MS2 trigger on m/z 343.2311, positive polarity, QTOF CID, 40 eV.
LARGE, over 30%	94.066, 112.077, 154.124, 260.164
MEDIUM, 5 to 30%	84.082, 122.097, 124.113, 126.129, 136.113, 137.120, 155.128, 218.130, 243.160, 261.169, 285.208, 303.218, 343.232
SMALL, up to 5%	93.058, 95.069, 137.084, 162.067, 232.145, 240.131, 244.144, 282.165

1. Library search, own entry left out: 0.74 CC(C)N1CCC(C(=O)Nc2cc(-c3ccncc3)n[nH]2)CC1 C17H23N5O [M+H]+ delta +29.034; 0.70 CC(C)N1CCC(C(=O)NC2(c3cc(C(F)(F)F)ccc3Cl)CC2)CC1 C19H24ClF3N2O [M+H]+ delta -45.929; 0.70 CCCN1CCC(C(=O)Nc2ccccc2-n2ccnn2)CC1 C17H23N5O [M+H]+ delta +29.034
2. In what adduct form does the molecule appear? [M+H]+
3. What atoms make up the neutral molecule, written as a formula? C17H28F2N4O
4. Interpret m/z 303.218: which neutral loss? F2H2
5. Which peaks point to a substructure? 84.082 = tetrahydropyridinium (piperidine type)
6. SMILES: CC(C)Cn1cc(NC(=O)C2CCN(C(C)C)CC2)c(C(F)F)n1
